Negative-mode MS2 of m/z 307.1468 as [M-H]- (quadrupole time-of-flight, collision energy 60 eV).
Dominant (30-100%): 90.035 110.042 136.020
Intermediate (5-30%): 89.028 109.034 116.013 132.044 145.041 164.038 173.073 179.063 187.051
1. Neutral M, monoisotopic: 308.1536
2. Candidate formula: C16H21FN2O3
3. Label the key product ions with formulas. 179.063 C9H8FN2O-, 145.041 C8H5N2O-, 136.020 C7H3FNO-, 110.042 C6H5FN-, 90.035 C6H4N-
4. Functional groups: amide, benzene ring, aryl fluoride
5. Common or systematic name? 5-acetamido-2-fluoro-N-methyl-N-[(oxan-2-yl)methyl]benzamide
6. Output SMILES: N(C(C)=O)c1ccc(F)c(C(=O)N(C)CC2CCCCO2)c1
